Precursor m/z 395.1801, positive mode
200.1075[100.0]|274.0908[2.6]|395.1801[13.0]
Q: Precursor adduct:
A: [M+H]+
Q: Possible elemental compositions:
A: C20H24F6O (-0.8 ppm), C16H30ClF3O5 (-1.4 ppm), C15H28ClFN6OS (+2.6 ppm), C23H26N2O2S (+3.4 ppm), C13H24F2N8O2S (+4.4 ppm); 57 CHNOPSFCl formulas within 5 ppm
Q: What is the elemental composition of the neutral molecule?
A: C23H26N2O2S
Q: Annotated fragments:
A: 200.1075 C13H14NO+
Q: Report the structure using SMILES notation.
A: CCc1ccc(-c2nc(CSCC(=O)NCCc3ccccc3)c(C)o2)cc1
Q: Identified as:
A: iCRT3
Q: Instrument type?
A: Orbitrap ID-X
Q: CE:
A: 20% (normalized)
